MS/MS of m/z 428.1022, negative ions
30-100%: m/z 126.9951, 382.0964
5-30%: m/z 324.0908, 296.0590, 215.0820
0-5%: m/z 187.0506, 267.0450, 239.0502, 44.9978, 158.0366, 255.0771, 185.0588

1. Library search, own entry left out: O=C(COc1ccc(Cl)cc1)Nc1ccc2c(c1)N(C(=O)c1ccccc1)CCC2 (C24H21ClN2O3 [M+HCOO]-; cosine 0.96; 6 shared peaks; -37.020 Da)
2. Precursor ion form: [M+HCOO]-
3. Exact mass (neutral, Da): 383.1037
4. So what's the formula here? C20H18ClN3O3
5. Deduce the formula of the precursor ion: C21H19ClN3O5-
6. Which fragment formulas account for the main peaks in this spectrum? 382.0964 C20H17ClN3O3-; 324.0908 C18H15ClN3O-; 126.9951 C6H4ClO-
7. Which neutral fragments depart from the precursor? CH2O2 (formic acid from the adduct) to 382.0964
8. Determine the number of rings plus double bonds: 13
9. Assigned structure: CCOc1ccc(-c2cccc(NC(=O)COc3ccc(Cl)cc3)c2)nn1
10. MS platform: Orbitrap ID-X
11. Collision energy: merged NCE 15/20/60
